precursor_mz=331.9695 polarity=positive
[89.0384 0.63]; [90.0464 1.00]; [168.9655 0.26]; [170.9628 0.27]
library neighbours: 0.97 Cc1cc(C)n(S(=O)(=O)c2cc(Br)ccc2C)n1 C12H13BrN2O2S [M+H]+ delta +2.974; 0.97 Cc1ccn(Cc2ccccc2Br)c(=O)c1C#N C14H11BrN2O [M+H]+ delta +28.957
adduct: [M+H]+
formula: C10H10BrN3O3S
precursor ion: C10H11BrN3O3S+
smiles: Cc1ccc(Br)cc1S(=O)(=O)Nc1nonc1C
instrument: Bruker timsTOF Pro 2
collision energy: 60 eV
ccs: 162.3
